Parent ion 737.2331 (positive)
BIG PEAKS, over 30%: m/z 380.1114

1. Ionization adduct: [2M+Na]+
2. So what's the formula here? C19H19NO6
3. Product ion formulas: 380.1114 C19H19NNaO6+
4. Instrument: Bruker timsTOF Pro 2
5. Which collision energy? 20/40/60 eV combined
6. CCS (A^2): 253.6
